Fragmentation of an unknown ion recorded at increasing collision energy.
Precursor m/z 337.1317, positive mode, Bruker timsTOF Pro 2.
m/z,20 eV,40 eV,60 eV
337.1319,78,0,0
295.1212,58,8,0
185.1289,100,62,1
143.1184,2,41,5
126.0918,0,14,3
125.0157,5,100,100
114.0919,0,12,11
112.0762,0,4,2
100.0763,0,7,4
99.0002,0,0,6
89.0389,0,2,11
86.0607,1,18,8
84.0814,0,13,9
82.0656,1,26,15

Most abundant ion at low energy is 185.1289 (C9H17N2O2+); at high energy it is 125.0157 (C7H6Cl+).
- Fragmented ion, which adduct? [M+H]+
- Which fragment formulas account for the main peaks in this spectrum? 295.1212 C15H20ClN2O2+; 185.1289 C9H17N2O2+; 143.1184 C7H15N2O+; 126.0918 C7H12NO+; 125.0157 C7H6Cl+; 114.0919 C6H12NO+; 89.0389 C7H5+; 86.0607 C4H8NO+
- Formula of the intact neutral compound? C17H21ClN2O3
- Which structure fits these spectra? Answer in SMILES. CC(=O)N1CCOC2CCN(C(=O)Cc3ccccc3Cl)CC21
